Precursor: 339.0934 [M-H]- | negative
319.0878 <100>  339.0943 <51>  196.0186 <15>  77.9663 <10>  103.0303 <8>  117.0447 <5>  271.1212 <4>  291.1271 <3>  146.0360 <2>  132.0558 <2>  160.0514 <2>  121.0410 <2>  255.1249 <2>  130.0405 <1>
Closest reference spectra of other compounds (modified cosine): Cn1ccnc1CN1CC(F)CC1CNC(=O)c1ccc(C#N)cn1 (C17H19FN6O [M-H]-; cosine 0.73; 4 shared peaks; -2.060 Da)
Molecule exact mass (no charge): 340.1005
Candidate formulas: C14H17FN4O3S (+0.4 ppm), C12H19F3N4S2 (+1.0 ppm), C9H21ClN8S2 (-3.6 ppm), C13H21FO7S (+4.3 ppm); 86 CHNOPSFCl formulas within 10 ppm
Provide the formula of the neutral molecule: C14H17FN4O3S
Assign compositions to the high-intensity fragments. 319.0878 C14H15N4O3S-; 196.0186 C7H6N3O2S-; 117.0447 C7H5N2-; 77.9663 NO2S-
Write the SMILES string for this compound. CC1(F)CCN(C(=O)c2nc(S(N)(=O)=O)c3ccccn23)CC1
Instrument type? Bruker timsTOF Pro 2
CE: 40 eV
Collision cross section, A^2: 181.6
